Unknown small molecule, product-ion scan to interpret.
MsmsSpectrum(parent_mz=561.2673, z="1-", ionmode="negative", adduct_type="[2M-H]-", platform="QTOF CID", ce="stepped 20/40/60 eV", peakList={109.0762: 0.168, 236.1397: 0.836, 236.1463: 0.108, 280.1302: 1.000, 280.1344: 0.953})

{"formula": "C13H19N3O4", "smiles": "CCc1cc(C(=O)N2CCOCC2CC(=O)O)n(C)n1"}
